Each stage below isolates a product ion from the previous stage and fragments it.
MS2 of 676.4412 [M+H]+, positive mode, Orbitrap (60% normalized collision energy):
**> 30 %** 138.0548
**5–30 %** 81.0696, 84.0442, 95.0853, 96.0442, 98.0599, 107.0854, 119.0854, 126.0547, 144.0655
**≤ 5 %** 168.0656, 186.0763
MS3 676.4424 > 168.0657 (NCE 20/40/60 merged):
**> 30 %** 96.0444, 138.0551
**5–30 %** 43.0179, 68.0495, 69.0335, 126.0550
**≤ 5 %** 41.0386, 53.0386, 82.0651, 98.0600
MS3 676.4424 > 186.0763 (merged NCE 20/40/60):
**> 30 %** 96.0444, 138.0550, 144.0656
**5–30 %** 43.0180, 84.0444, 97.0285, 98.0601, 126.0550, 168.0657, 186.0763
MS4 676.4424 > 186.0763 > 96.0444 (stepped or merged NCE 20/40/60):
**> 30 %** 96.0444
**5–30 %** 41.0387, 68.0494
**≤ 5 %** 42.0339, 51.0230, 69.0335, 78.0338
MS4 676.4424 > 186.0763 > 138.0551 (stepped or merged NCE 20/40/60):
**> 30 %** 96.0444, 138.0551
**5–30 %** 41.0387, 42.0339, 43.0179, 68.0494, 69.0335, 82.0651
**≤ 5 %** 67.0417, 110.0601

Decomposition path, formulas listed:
C38H62NO9+ -(C30H52O6)-> C8H10NO3+
C38H62NO9+ -(C30H50O5)-> C8H12NO4+ -(C3H6O3)-> C5H6NO+
C38H62NO9+ -(C30H50O5)-> C8H12NO4+ -(CH4O2)-> C7H8NO2+
Q: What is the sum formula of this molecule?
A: C38H61NO9
Q: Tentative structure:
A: CC(=O)NC1C(OC2CCC3(C)C(CCC4(C)C3CC=C3C5CC(C)(C)CCC5(C(=O)O)C(O)CC34C)C2(C)C)OC(CO)C(O)C1O
Q: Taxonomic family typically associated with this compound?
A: Fabaceae
